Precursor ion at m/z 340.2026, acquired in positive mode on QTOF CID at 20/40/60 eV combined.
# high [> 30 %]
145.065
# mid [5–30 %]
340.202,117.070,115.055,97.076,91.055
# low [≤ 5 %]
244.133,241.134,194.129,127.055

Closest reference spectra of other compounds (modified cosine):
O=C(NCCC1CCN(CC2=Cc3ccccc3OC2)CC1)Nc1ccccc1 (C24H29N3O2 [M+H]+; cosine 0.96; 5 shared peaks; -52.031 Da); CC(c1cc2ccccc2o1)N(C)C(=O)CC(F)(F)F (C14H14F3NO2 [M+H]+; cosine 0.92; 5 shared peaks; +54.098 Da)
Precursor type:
[M+H]+
Formulas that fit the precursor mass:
C20H25N3O2 (+1.9 ppm), C10H23F2N9O2 (+3.1 ppm), C17H29ClF3N (+3.7 ppm), C15H25F4N3O (+5.7 ppm), C15H31FNO4P (-6.3 ppm); 29 CHNOPSFCl formulas within 10 ppm
Best-fit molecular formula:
C20H25N3O2
Any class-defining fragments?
91.055 = benzyl/tropylium
SMILES:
COC1CC(c2nc(C)c(C)[nH]2)N(CC2=Cc3ccccc3OC2)C1
What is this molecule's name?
2-[(2S,4R)-1-[(2H-chromen-3-yl)methyl]-4-methoxypyrrolidin-2-yl]-4,5-dimethyl-1H-imidazole
